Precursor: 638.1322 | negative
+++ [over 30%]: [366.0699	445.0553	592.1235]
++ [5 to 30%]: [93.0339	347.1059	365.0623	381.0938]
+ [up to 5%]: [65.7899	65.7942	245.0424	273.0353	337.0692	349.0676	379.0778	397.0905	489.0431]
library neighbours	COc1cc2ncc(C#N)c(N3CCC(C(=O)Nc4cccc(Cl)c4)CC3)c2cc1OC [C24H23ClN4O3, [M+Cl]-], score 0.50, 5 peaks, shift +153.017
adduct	[M+HCOO]-
candidate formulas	C34H27NO5S2 (+1.6 ppm), C24H31ClF2N3O6PS (+2.1 ppm), C26H29ClF4NO6P (-2.9 ppm), C21H27ClF2N7O7P (-4.4 ppm); 395 CHNOPSFCl formulas within 5 ppm
formula	C34H27NO5S2
smiles	COc1ccc(C(=O)c2ccccc2-c2ccc3c(c2)S(=O)(=O)Cc2cc(C(=O)NCc4ccc(C)cc4)sc2-3)cc1
instrument	Orbitrap ID-X
collision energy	stepped or merged NCE 15/20/60
